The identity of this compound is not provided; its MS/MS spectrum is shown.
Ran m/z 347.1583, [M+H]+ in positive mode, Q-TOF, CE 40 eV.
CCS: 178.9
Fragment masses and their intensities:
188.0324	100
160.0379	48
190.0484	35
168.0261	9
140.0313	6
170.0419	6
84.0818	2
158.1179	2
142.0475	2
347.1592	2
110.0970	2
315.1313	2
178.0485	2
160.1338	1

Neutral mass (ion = [M+H]+): 347.1583 - 1.0073 = 346.1510 Da.
65 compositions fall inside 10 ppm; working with C16H21F3N2O3 (+1.7 ppm; RDBE 6).
Sub-formulas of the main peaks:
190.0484 C8H7F3NO+, loss of C8H15NO2
188.0324 C8H5F3NO+, loss of C8H17NO2
168.0261 C8H4F2NO+, loss of C8H18FNO2
160.0379 C7H5F3N+, loss of C9H17NO3
Portions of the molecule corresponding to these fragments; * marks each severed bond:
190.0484 *C(=O)c1ccc(C(F)(F)F)nc1C
188.0324 *C(=O)c1ccc(C(F)(F)F)nc1C
160.0379 *c1ccc(C(F)(F)F)nc1C
Formula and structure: C16H21F3N2O3; COCC1CN(C(=O)c2ccc(C(F)(F)F)nc2C)CC(C)(C)O1
